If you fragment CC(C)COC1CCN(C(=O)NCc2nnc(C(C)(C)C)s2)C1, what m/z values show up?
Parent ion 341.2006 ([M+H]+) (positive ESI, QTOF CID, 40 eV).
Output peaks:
msms = [
    (70.0657,7,"C4H8N+"),
    (77.0394,7),
    (86.0240,3),
    (91.0548,10),
    (93.0705,27,"C7H9+"),
    (99.0269,6),
    (112.0351,5),
    (114.0560,2,"C5H8NO2+"),
    (127.0582,36),
    (144.1388,30,"C8H18NO+"),
    (155.0643,18,"C7H11N2S+"),
    (198.0701,100,"C8H12N3OS+")
]
CCS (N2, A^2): 190.3
